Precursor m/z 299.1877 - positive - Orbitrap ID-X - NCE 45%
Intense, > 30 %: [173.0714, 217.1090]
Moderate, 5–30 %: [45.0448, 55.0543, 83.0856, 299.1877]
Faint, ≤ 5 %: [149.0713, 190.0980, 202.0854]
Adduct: [M+H]+
Neutral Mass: 298.1794
Precursor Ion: C17H23N4O+
Fragments: 217.1090 C11H13N4O+; 202.0854 C10H10N4O+; 83.0856 C6H11+; 55.0543 C4H7+
Formula: C17H22N4O
Rdbe: 9
Groups: methoxy, aniline nitrogen, benzene ring, pyrimidine
Name: VUT-MK142
Smiles: COc1ccc(Nc2cc(NC3CCCCC3)ncn2)cc1
